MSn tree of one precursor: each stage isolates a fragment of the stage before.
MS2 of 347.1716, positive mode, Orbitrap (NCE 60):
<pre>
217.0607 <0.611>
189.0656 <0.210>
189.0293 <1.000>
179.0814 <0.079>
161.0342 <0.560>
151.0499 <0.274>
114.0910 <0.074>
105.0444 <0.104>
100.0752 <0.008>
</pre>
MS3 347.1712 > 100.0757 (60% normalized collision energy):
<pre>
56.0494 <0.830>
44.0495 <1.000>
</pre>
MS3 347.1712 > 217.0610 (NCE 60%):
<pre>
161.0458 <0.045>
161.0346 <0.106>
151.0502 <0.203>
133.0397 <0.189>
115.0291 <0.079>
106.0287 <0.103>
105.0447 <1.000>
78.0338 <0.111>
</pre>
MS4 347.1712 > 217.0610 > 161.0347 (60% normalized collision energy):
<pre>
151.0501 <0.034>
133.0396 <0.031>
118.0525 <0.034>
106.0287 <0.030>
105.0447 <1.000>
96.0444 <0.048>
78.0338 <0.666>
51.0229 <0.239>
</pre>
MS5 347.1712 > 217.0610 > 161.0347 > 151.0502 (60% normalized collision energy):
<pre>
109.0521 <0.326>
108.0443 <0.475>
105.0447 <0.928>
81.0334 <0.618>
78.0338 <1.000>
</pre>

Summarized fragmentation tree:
C17H23N4O4+ -(C12H13N3O3)-> C5H10NO+
C17H23N4O4+ -(C6H14N2O)-> C11H9N2O3+ -(C3H4O)-> C8H5N2O2+
Which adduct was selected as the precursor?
[M+H]+
Q: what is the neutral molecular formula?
C17H22N4O4
SMILES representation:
CCn1c(=O)c(=O)[nH]c2cc(C(=O)NCC3CN(C)CCO3)ccc21
